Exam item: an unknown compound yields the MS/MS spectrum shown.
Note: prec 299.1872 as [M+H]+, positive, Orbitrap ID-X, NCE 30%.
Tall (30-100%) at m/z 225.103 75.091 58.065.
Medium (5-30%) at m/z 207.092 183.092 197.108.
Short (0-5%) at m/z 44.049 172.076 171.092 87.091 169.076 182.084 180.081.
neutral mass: 298.1794
precursor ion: C17H23N4O+
fragments: 225.103 C14H13N2O+, 207.092 C14H11N2+, 183.092 C12H11N2+, 75.091 C3H11N2+, 58.065 C3H8N+
formula: C17H22N4O
rdbe: 9
class: Substituted pyrroles
groups: amide; primary amine; tertiary amine; benzene ring
smiles: c1[nH]cc(-c2cccc(NC(=O)C=C)c2)c1CN(C)CCN
